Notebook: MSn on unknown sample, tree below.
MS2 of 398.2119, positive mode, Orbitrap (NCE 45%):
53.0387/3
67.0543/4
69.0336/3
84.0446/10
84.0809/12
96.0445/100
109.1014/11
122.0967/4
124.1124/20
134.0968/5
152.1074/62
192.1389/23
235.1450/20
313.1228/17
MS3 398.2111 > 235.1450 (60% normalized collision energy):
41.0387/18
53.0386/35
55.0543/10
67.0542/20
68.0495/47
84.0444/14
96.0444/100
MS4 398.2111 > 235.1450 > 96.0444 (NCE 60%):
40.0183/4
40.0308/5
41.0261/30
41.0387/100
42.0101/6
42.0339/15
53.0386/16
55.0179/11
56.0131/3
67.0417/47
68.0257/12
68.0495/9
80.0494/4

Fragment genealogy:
C19H32N3O4S+ -(C6H13NO2S)-> C13H19N2O2+ -(C8H13NO)-> C5H6NO+
Give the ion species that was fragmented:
[M+H]+
Elemental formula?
C19H31N3O4S
Molecule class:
N-acylpyrrolidines
SMILES:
C(=CC(=O)N1CCC2C1C(C(C)C)C(=O)N2S(C)(=O)=O)CN1CCCCC1
